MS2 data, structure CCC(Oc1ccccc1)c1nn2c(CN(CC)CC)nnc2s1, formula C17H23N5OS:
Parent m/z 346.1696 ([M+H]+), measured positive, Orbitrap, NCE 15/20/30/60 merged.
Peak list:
{"mz": 58.065, "i": 69} | {"mz": 86.060, "i": 22} | {"mz": 86.096, "i": 999} | {"mz": 209.140, "i": 142} | {"mz": 346.168, "i": 144}
